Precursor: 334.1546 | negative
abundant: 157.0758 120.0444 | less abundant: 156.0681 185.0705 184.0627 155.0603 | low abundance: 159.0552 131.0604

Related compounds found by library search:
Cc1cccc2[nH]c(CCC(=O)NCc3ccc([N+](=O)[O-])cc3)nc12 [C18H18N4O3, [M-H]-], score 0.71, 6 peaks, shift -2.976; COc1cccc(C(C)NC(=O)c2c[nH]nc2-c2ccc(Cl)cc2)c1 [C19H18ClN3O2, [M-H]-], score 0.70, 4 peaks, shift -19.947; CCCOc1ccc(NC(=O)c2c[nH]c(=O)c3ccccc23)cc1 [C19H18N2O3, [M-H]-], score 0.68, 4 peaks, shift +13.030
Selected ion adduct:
[M-H]-
Monoisotopic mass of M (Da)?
335.1634
Best-fit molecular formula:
C20H21N3O2
For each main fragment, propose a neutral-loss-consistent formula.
185.0705 C11H9N2O-; 184.0627 C11H8N2O-; 157.0758 C10H9N2-; 156.0681 C10H8N2-; 155.0603 C10H7N2-; 120.0444 C7H6NO-
Proposed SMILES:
CCOc1ccc(N2CC(c3nc4ccc(C)cc4[nH]3)CC2=O)cc1
Which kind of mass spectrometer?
Orbitrap ID-X
Energy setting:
60% (normalized)
